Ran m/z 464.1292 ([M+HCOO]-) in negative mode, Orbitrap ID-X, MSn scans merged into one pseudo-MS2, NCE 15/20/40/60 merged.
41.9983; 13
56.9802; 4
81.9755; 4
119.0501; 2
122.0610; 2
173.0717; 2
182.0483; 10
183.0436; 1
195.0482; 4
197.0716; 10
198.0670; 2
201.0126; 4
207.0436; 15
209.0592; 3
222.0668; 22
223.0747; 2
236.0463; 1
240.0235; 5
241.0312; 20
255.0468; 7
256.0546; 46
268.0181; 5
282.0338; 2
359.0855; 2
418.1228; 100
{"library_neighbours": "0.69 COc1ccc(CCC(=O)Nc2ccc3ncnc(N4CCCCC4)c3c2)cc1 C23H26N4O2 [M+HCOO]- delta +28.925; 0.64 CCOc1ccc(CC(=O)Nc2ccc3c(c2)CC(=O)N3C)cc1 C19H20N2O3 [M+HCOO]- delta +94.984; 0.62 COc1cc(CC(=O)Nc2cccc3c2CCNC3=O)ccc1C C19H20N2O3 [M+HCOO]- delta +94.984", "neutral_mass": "419.1304", "formula": "C23H21N3O3S", "fragments": "418.1228 C23H20N3O3S-, 268.0181 C13H6N3O2S-, 256.0546 C13H10N3OS-, 240.0235 C12H6N3OS-, 222.0668 C13H8N3O-, 201.0126 C10H5N2OS-, 41.9983 CNO-", "neutral_losses": "CH2O2 (formic acid from the adduct) to 418.1228", "diagnostic_ions": "41.9983 = cyanate", "smiles": "COc1cccc(CCC(=O)Nc2ccc3c(c2)Sc2ncccc2C(=O)N3C)c1"}
